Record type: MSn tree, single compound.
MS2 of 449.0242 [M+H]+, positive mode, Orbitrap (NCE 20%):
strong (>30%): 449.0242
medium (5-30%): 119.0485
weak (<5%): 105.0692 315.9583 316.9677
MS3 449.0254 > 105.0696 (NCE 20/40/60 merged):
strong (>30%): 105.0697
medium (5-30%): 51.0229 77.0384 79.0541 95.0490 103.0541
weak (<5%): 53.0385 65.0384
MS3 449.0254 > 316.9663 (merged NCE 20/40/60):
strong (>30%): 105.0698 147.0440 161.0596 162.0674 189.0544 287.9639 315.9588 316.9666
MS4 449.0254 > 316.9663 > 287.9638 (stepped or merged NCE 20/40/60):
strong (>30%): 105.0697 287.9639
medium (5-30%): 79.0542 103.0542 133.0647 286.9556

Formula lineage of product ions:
C20H18IO4+ -(C12H9IO4)-> C8H9+
C20H18IO4+ -(C9H8O)-> C11H10IO3+ -(CHO)-> C10H9IO2+
Question: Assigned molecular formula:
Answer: C20H17IO4
Question: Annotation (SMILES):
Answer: Cc1ccc(C(=O)COc2ccc3c(C)c(C)c(=O)oc3c2I)cc1
